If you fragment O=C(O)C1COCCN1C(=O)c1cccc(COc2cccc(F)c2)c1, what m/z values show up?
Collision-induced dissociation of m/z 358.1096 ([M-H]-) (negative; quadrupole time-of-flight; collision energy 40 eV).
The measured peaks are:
111.0255=999[C6H4FO-]  245.0627=180  201.0726=60[C13H10FO-]  134.0380=45
